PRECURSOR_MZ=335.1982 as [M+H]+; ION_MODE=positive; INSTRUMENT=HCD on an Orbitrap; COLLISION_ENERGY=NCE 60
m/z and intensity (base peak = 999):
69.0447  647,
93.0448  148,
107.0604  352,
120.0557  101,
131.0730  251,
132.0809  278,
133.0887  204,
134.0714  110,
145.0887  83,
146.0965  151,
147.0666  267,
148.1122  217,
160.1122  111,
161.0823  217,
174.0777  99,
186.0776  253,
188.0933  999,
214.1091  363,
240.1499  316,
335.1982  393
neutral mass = 334.1906
formula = C19H22N6
rdbe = 12
smiles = Cc1ccc(C)c(N2CCN(c3cc(-n4ccnc4)ncn3)CC2)c1
